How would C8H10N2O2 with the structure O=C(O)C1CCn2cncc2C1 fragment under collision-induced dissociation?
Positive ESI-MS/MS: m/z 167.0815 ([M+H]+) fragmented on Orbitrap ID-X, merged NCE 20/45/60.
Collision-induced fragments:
{"peakList": [[67.054,4,"C5H7+"],[81.044,27,"C4H5N2+"],[94.065,10,"C6H8N+"],[95.049,6],[95.060,4,"C5H7N2+"],[104.049,6,"C7H6N+"],[121.076,18,"C7H9N2+"],[167.082,100,"C8H11N2O2+"]]}
